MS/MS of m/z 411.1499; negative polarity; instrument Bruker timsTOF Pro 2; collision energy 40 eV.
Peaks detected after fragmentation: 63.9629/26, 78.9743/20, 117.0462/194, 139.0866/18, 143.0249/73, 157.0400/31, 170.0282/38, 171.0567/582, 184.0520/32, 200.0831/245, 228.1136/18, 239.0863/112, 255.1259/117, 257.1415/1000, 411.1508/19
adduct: [M-H]-
formula: C21H24N4O3S
smiles: N#Cc1ccc(NC(=O)CCN2CCN(S(=O)(=O)Cc3ccccc3)CC2)cc1
